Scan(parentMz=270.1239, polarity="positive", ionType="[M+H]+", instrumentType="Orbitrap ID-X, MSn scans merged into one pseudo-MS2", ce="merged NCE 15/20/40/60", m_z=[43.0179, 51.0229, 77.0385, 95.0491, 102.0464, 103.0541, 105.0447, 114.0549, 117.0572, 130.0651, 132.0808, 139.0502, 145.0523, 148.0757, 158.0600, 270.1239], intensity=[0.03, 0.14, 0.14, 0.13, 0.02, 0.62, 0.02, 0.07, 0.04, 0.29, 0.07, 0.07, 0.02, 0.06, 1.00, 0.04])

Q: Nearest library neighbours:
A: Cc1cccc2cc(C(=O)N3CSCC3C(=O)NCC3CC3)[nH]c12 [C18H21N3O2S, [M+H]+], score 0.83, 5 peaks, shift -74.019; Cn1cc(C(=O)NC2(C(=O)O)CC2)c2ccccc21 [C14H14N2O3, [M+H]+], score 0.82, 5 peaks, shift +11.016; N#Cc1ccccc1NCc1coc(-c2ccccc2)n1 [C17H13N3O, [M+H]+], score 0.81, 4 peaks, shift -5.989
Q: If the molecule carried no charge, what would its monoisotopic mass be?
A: 269.1164
Q: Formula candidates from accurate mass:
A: C7H17ClFN7O (-0.3 ppm), C15H15N3O2 (+0.7 ppm), C10H18F3N3S (-2.7 ppm); 9 CHNOPSFCl formulas within 5 ppm
Q: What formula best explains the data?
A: C15H15N3O2
Q: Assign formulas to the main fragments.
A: 158.0600 C10H8NO+, 139.0502 C6H7N2O2+, 132.0808 C9H10N+, 130.0651 C9H8N+, 77.0385 C6H5+
Q: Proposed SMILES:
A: Cc1ccc2[nH]c(C(=O)NCc3cc(C)on3)cc2c1
